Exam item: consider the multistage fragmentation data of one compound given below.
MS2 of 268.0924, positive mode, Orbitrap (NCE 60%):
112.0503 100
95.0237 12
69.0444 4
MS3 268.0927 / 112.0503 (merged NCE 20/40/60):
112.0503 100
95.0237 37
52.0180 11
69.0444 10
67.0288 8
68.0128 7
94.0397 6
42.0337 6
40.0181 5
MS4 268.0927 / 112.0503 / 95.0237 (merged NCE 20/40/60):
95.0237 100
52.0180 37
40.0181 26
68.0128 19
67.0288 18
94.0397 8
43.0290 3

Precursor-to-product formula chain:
C11H14N3O5+, minus C7H8O4 gives C4H6N3O+, minus H3N gives C4H3N2O+
Question: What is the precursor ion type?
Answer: [M+H]+
Question: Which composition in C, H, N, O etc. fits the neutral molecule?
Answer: C11H13N3O5
Question: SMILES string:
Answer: C#CC1(O)C(CO)OC(n2ccc(N)nc2=O)C1O
Question: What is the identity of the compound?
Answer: ethynylcytidine
